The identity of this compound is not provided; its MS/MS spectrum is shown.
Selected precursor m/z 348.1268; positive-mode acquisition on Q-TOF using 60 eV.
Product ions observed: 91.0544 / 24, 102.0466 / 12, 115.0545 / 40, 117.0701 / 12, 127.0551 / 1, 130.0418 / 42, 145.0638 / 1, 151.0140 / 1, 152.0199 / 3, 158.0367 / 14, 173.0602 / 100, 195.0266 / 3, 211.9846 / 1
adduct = [M+H]+
formula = C18H21NO4S
groups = amide, benzene ring, furan
smiles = CCc1ccc2occ(C(=O)N3CCS(=O)(=O)CC3C3CC3)c2c1
name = 3-cyclopropyl-4-(5-ethyl-1-benzofuran-3-carbonyl)-1lambda6-thiomorpholine-1,1-dione
